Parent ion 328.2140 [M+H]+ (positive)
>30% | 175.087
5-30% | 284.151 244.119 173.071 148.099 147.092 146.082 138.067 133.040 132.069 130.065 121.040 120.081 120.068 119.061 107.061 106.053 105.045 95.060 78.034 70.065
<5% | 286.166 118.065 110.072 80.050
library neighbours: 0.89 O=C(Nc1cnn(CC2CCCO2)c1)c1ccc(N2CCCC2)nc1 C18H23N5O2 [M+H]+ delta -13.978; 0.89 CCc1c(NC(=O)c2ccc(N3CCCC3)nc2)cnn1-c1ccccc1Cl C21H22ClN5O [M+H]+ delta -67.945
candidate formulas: C18H25N5O (+2.5 ppm), C10H29N7O3S (+4.5 ppm), C14H31ClFN3O2 (-6.6 ppm); 17 CHNOPSFCl formulas within 10 ppm
formula: C18H25N5O
diagnostic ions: 70.065 = pyrrolinium (proline/pyrrolidine immonium)
smiles: Cc1nn(C(C)C)c(C)c1NC(=O)c1ccc(N2CCCC2)nc1
instrument: Bruker timsTOF Pro 2
collision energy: 60 eV
ccs: 192.9
